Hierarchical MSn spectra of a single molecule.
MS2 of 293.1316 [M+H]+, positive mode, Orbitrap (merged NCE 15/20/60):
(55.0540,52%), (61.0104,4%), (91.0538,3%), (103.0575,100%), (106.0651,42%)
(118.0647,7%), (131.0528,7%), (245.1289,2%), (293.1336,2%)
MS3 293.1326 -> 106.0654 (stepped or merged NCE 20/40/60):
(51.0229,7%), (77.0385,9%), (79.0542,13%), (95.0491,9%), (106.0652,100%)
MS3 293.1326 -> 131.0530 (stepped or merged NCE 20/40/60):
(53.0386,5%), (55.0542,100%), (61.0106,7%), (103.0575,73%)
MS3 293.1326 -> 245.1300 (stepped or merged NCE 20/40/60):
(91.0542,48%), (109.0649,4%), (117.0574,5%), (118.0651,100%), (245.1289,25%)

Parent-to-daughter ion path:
C15H21N2O2S+ -(C8H13NO2S)-> C7H8N+
C15H21N2O2S+ -(C9H10N2O)-> C6H11OS+
C15H21N2O2S+ -(CH4S)-> C14H17N2O2+
- Elemental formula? C15H20N2O2S
- Structure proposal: CSCC(C)(C)C(=O)N1CC(=O)Nc2ccccc2C1
